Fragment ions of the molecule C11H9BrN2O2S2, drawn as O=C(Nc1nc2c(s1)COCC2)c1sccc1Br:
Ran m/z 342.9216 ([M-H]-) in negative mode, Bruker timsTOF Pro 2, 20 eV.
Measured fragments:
342.9259:252 312.9113:999[C10H6BrN2OS2-] 160.9070:109[C4H2BrS-] 150.9980:247[C6H3N2OS-]
